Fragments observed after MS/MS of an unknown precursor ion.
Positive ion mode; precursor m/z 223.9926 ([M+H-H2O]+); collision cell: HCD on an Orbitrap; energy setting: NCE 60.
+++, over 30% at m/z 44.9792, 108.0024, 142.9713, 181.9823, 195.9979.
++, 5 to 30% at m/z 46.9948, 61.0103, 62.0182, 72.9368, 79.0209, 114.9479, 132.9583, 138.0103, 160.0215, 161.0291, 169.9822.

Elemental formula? C10H8ClNO2S
2D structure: O=C(O)CCc1nc2cc(Cl)ccc2s1
Which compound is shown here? 3-(5-chloro-1,3-benzothiazol-2-yl)propanoic acid
